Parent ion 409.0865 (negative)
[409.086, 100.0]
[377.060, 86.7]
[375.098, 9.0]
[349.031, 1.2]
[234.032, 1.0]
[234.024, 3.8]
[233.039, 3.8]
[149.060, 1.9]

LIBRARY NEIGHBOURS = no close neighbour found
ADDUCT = [M-H]-
NEUTRAL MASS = 410.0936
FORMULA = C21H18N2O5S
PRECURSOR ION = C21H17N2O5S-
SMILES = COC(=O)Cc1ccccc1C(=O)Nc1nc(-c2ccc3c(c2)OCCO3)cs1
INSTRUMENT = Bruker timsTOF Pro 2
COLLISION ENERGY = 20 eV
CCS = 203.4
